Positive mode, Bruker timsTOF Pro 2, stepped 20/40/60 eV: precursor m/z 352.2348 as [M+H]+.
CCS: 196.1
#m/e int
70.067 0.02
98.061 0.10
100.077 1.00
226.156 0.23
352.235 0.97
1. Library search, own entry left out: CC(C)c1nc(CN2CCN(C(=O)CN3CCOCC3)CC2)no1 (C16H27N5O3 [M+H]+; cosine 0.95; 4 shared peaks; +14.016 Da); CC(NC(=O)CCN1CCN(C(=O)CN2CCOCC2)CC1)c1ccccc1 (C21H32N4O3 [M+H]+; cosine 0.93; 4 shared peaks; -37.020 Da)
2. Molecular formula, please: C17H29N5O3
3. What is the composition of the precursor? C17H30N5O3+
4. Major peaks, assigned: 226.156 C11H20N3O2+; 100.077 C5H10NO+; 98.061 C5H8NO+
5. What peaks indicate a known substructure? 100.077 = methylene-morpholinium
6. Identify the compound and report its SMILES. CC(C)(C)c1nc(CN2CCN(C(=O)CN3CCOCC3)CC2)no1
